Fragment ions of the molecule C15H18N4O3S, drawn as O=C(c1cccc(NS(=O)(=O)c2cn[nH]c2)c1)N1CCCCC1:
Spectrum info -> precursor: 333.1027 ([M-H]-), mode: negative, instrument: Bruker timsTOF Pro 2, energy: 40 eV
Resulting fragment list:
mz	rel_int
66.023	0.06
67.031	0.24
82.017	0.17
129.984	1.00
202.110	0.03
333.103	0.06
Collision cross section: 171.9
